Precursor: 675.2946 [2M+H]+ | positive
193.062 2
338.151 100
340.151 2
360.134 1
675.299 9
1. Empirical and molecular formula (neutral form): C19H19N3O3
2. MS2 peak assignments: 338.151 C19H20N3O3+
3. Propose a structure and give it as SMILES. O=C(Nc1cnccc1O)C1CC(=O)N(c2ccc3c(c2)CCC3)C1
4. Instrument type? Bruker timsTOF Pro 2
5. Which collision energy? 20 eV
6. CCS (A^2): 250.4
